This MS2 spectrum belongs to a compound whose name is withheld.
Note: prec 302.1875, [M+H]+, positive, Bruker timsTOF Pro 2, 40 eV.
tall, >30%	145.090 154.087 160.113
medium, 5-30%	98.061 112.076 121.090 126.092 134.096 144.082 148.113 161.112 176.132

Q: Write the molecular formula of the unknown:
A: C17H23N3O2
Q: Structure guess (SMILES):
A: CC1CN(C)c2ccccc2CN1C(=O)C1CCC(=O)NC1
